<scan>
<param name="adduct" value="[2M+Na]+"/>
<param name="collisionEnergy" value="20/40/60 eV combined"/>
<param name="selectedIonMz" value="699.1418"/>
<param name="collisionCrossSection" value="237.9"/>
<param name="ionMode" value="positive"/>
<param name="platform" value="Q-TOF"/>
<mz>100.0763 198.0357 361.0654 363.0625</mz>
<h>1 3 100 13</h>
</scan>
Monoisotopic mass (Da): 338.0759. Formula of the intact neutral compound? C15H18N2O3S2. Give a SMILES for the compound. CC(=O)NCCCS(=O)(=O)c1nc(-c2ccc(C)cc2)cs1. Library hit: N-(3-{[4-(4-methylphenyl)-1,3-thiazol-2-yl]sulfonyl}propyl)acetamide.
